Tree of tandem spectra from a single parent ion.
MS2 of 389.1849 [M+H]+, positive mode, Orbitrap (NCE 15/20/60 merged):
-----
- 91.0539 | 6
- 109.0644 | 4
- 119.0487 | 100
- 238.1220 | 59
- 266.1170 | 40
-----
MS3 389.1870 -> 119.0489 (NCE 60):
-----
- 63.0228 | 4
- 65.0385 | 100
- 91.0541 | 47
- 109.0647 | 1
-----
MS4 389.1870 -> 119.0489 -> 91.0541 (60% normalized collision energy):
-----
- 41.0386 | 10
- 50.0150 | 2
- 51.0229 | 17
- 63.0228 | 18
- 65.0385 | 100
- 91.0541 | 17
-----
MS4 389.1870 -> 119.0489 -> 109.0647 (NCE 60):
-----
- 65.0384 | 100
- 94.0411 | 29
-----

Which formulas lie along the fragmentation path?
C24H25N2O3+ -(C16H18N2O2)-> C8H7O+ -(CO)-> C7H7+
1. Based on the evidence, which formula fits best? C24H24N2O3
2. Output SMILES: COc1ccc(NC(=O)C(Cc2ccccc2)NC(=O)c2ccc(C)cc2)cc1
